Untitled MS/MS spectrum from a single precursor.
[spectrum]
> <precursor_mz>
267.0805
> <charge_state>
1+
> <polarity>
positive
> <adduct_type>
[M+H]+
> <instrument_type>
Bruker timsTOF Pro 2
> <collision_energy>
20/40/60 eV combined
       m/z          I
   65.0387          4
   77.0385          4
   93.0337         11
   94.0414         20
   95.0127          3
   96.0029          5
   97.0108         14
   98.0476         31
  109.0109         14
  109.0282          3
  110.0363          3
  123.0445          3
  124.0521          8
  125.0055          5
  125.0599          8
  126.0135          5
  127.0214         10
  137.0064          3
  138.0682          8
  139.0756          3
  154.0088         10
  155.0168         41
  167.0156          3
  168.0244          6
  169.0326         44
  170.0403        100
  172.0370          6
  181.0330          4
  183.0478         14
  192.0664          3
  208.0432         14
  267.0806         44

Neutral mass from [M+H]+: 267.0805 - 1.0073 = 266.0732 Da.
For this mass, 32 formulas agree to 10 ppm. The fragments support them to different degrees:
C9H15FN2O4S -1.6 ppm, 97%
C12H14N2O3S +2.7 ppm, 98%
C10H19O4PS -3.5 ppm, 84%
C7H15ClN6OS +5.9 ppm, 98%
Result: C12H14N2O3S (+2.7 ppm, RDBE 7). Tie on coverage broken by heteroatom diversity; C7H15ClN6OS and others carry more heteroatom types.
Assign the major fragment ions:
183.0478 C9H11O2S+, loss of C3H4N2O
170.0403 C8H10O2S+, loss of C4H5N2O
169.0326 C8H9O2S+, loss of C4H6N2O
155.0168 C7H7O2S+, loss of C5H8N2O
127.0214 C6H7OS+, loss of C6H8N2O2
109.0109 C6H5S+, loss of C6H10N2O3
98.0476 C4H6N2O+, loss of C8H9O2S
94.0414 C6H6O+, loss of C6H9N2O2S
93.0337 C6H5O+, loss of C6H10N2O2S
Substructures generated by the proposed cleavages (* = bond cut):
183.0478 *CSc1ccc(OC)c(OC)c1
170.0403 *Sc1ccc(OC)c(OC)c1
169.0326 *Sc1ccc(OC)c(OC)c1
98.0476 *Cc1nnc(C)o1
The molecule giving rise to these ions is COc1ccc(SCc2nnc(C)o2)cc1OC (C12H14N2O3S).
